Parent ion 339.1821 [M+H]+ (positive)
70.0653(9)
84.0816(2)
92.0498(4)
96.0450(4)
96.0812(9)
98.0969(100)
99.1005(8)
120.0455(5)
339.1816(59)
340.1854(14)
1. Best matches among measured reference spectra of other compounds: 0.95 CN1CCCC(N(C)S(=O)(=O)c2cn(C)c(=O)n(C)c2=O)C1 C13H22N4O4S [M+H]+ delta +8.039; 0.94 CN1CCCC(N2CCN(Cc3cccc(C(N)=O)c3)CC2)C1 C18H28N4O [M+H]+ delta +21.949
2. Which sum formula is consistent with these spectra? C19H22N4O2
3. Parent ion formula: C19H23N4O2+
4. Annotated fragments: 120.0455 C7H6NO+; 98.0969 C6H12N+; 96.0812 C6H10N+; 96.0450 C5H6NO+; 92.0498 C6H6N+; 70.0653 C4H8N+
5. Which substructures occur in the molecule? amide; tertiary amine; benzene ring; pyridine; piperidine
6. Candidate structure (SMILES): CN1CCCCC1C(=O)Nc1cccc(C(=O)Nc2ccccn2)c1
7. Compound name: 1-methyl-N-{3-[(pyridin-2-yl)carbamoyl]phenyl}piperidine-2-carboxamide
8. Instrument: Bruker timsTOF Pro 2
9. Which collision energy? 20/40/60 eV combined
10. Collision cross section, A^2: 195.3
